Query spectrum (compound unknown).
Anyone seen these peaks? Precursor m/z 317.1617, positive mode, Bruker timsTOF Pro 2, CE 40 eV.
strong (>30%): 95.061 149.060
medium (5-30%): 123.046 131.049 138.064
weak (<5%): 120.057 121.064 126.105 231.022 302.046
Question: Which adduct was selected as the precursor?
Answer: [M+H]+
Question: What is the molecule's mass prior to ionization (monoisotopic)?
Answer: 316.1535
Question: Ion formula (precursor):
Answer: C16H21N4O3+
Question: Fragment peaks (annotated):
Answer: 149.060 C9H9O2+, 131.049 C9H7O+, 95.061 C5H7N2+
Question: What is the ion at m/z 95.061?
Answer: C5H7N2+
Question: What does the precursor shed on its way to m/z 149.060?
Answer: C7H12N4O
Question: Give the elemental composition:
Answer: C16H20N4O3
Question: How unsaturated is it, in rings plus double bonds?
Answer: 9
Question: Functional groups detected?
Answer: urea; benzene ring; pyrazole
Question: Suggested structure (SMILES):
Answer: CN(Cc1cnn(C)c1)C(=O)NCc1ccc2c(c1)OCCO2
